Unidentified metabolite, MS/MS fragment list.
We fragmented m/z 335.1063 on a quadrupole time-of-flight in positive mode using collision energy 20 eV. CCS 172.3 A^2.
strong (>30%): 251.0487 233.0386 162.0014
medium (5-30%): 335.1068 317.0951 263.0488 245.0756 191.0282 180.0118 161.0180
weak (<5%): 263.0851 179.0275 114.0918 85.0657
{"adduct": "[M+H]+", "neutral_mass": "334.0987", "precursor_ion": "C16H19N2O4S+", "fragments": "251.0487 C11H11N2O3S+; 233.0386 C11H9N2O2S+; 162.0014 C8H4NOS+", "formula": "C16H18N2O4S", "rdbe": "9", "groups": "carboxylic acid, amide, benzene ring, thiazole", "smiles": "O=C(O)CCN(C(=O)c1cccc2scnc12)C1CCOCC1"}
